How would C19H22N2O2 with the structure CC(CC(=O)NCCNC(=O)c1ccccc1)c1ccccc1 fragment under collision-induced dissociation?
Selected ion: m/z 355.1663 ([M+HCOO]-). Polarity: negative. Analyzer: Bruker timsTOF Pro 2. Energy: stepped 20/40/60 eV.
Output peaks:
309.1604|1.00 (C19H21N2O2-)
163.0874|0.43 (C9H11N2O-)
162.0942|0.06 (C10H12NO-)
134.0617|0.02 (C8H8NO-)
Ion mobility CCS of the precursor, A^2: 187.1
